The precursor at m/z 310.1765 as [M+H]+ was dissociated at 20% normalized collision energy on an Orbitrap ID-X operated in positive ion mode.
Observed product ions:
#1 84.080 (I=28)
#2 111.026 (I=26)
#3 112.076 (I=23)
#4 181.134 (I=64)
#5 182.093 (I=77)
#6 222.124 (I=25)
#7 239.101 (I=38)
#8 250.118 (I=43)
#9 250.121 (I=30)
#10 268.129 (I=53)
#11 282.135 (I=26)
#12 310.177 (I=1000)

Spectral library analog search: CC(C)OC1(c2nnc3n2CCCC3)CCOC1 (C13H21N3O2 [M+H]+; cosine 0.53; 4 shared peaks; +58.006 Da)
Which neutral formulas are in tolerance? C15H23N3O4 (+1.2 ppm), C13H28NO5P (-4.2 ppm), C9H24N7O3P (+4.5 ppm); 11 CHNOPSFCl formulas within 5 ppm
Which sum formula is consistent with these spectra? C15H23N3O4
Main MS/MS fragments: 268.129 C12H18N3O4+; 250.118 C12H16N3O3+; 182.093 C8H12N3O2+
What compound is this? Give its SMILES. O(C)C(=O)C1CCn2c(nnc2C2(OC(C)C)CCOC2)C1
So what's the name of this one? methyl 3-[3-(propan-2-yloxy)oxolan-3-yl]-5H,6H,7H,8H-[1,2,4]triazolo[4,3-a]pyridine-7-carboxylate
